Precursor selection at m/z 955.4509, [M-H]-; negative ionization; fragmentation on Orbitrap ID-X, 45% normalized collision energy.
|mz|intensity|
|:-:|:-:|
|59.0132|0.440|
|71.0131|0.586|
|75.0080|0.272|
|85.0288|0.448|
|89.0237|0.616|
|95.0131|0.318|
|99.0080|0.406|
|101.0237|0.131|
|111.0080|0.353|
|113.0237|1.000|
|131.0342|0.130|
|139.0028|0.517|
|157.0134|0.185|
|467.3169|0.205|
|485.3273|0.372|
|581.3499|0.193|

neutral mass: 956.4617
precursor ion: C47H71O20-
fragments: 113.0237 C5H5O3-; 111.0080 C5H3O3-; 99.0080 C4H3O3-; 95.0131 C5H3O2-; 89.0237 C3H5O3-; 85.0288 C4H5O2-; 71.0131 C3H3O2-; 59.0132 C2H3O2-
formula: C47H72O20
rdbe: 12
name: Celosin H
smiles: CC1(C)CCC2(C(=O)OC3OC(CO)C(O)C(O)C3O)CCC3(C)C(=CCC4C5(C)CC(O)C(OC6OC(C(=O)O)C(O)C(OC7OCC(O)C(O)C7O)C6O)C(C)(C=O)C5CCC43C)C2C1
